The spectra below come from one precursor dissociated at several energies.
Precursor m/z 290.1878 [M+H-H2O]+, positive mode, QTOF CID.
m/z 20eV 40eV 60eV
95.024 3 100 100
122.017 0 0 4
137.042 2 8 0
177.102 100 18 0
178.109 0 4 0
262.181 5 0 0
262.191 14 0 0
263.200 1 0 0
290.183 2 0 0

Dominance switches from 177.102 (C10H13N2O+) to 95.024 (C4H3N2O+) across the collision energy range.
Q: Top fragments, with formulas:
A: 262.191 C15H24N3O+; 177.102 C10H13N2O+; 95.024 C4H3N2O+
Q: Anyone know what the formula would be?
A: C16H25N3O3
Q: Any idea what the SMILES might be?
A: C1CCC(n2cc(C(=O)NC(C(=O)O)C(C)(C)C)cn2)CC1
